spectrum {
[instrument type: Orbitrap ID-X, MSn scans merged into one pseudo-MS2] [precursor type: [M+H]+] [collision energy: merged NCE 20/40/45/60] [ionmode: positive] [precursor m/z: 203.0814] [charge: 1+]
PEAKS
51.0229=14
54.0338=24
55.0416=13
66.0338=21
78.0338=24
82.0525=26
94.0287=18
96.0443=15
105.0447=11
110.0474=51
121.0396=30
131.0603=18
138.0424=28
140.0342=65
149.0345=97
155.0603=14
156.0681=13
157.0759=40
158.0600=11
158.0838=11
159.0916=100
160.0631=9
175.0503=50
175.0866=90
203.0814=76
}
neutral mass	202.0742
candidate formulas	C11H10N2O2 (-0.5 ppm), C8H14ClF3 (+2.5 ppm), C6H11ClN6 (+3.7 ppm)
formula	C11H10N2O2
fragments	175.0866 C10H11N2O+; 175.0503 C9H7N2O2+; 159.0916 C10H11N2+; 158.0838 C10H10N2+; 157.0759 C10H9N2+; 156.0681 C10H8N2+; 155.0603 C10H7N2+; 131.0603 C8H7N2+
neutral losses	CO (carbon monoxide) to 175.0866, C2H4 (ethylene) to 175.0503, CO2 (carbon dioxide) to 159.0916, CH2O2 (formic acid (or H2O + CO)) to 157.0759
groups	carboxylic acid, pyridine, imidazole
smiles	O=C(O)c1ccc2nc(C3CC3)cn2c1
